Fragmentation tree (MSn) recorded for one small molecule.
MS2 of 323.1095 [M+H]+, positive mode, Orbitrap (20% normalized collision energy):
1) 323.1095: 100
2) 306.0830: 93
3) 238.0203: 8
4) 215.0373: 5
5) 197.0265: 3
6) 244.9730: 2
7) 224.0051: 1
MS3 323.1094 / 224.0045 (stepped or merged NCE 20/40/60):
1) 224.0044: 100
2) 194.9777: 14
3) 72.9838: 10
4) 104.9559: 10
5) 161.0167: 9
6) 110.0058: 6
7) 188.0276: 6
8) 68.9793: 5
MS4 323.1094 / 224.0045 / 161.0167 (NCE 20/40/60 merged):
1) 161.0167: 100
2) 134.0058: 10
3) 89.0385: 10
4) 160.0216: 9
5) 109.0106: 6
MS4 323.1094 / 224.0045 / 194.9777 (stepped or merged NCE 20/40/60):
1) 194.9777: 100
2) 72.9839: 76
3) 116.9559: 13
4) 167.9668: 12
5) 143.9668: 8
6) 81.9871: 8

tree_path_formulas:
C15H20ClN4S+, minus C6H13N gives C9H7ClN3S+, minus CH2ClN gives C8H5N2S+
C15H20ClN4S+, minus C6H13N gives C9H7ClN3S+, minus CH3N gives C8H4ClN2S+
Question: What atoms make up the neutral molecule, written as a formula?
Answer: C15H19ClN4S
Question: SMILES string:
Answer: CC(N)C1CCCN(c2ccc(-c3ccc(Cl)s3)nn2)C1
Question: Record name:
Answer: 1-{1-[6-(5-chlorothiophen-2-yl)pyridazin-3-yl]piperidin-3-yl}ethan-1-amine
